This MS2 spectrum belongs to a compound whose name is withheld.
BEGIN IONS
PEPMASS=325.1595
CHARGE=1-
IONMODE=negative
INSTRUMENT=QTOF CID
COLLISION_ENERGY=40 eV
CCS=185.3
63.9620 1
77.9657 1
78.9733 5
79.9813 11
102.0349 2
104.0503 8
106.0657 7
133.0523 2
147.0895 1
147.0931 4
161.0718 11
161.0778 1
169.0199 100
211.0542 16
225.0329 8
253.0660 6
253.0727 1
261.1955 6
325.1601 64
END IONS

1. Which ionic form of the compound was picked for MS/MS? [M-H]-
2. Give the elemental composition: C16H26N2O3S
3. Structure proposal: CCC(CC)CN(CC)C(=O)Cc1ccc(S(N)(=O)=O)cc1
